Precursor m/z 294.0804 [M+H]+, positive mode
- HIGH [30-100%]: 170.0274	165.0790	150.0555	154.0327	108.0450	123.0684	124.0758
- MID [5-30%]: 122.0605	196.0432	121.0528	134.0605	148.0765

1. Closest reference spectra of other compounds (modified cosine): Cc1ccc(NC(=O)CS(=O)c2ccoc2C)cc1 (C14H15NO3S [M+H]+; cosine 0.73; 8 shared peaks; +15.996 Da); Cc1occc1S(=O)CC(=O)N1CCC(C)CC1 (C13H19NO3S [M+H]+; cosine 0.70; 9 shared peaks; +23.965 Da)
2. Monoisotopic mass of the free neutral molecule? 293.0722
3. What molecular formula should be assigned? C14H15NO4S
4. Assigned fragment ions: 170.0274 C7H8NO2S+; 165.0790 C9H11NO2+; 154.0327 C7H8NOS+; 150.0555 C8H8NO2+; 124.0758 C7H10NO+; 123.0684 C7H9NO+; 122.0605 C7H8NO+; 108.0450 C6H6NO+
5. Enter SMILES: COc1ccccc1NC(=O)CS(=O)c1ccoc1C
6. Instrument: Bruker timsTOF Pro 2
7. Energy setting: 20 eV
8. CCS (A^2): 239.9
